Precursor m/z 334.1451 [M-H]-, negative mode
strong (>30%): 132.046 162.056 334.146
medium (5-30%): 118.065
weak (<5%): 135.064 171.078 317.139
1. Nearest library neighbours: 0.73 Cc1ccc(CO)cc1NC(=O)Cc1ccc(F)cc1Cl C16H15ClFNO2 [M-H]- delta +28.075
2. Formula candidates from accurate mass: C21H21NO3 (+0.7 ppm), C14H21N7OS (-1.4 ppm), C11H24F3N3O3S (+9.9 ppm); 44 CHNOPSFCl formulas within 10 ppm
3. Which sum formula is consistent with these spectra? C21H21NO3
4. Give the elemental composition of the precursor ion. C21H20NO3-
5. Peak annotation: 162.056 C9H8NO2-; 132.046 C8H6NO-; 118.065 C8H8N-
6. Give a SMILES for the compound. CCc1ccc(-c2ccc(C(=O)Nc3cc(CO)ccc3C)o2)cc1
7. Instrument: Bruker timsTOF Pro 2
8. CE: 20 eV
9. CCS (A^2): 194.4
